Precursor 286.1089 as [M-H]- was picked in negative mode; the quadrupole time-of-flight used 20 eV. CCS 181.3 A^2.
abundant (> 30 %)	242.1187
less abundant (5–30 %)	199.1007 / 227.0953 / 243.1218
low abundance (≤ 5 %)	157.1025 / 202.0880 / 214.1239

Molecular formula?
C16H17NO4
Assign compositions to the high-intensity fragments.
242.1187 C15H16NO2-, 227.0953 C14H13NO2-, 214.1239 C14H16NO-, 199.1007 C13H13NO-
Which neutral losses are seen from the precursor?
CO2 (carbon dioxide) to 242.1187
Which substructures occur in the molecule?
carboxylic acid, amide, benzene ring, furan
Tentative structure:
Cc1ccc(C)c(CN(C)C(=O)c2cc(C(=O)O)co2)c1
